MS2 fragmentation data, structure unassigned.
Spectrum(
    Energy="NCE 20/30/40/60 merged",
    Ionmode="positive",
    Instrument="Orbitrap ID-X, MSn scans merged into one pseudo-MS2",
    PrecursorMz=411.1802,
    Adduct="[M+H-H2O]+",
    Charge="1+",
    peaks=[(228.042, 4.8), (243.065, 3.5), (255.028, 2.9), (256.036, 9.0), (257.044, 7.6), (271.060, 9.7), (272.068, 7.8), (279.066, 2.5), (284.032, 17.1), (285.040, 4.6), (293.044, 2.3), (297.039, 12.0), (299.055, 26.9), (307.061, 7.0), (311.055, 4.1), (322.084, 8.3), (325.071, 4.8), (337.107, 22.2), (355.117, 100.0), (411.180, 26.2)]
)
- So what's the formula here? C24H28O7
- Molecule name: Cratoxylone
- Report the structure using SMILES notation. c1(OC)c(O)cc2oc3cc(O)c(CCC(C)(C)O)c(O)c3c(=O)c2c1CC=C(C)C
